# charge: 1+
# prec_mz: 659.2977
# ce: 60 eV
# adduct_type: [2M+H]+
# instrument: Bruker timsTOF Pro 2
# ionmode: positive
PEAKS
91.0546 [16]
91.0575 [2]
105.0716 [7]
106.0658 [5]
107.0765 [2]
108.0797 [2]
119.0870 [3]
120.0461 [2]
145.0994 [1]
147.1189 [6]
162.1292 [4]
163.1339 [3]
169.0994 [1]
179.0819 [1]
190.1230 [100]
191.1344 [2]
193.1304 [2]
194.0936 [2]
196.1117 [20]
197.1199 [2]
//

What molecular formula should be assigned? C19H23NO2S. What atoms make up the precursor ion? C38H47N2O4S2+. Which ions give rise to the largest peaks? 190.1230 C12H16NO+, 162.1292 C11H16N+, 106.0658 C7H8N+, 91.0546 C7H7+. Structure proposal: CCC(C)C(=O)Nc1cccc(CS(=O)Cc2ccccc2)c1.
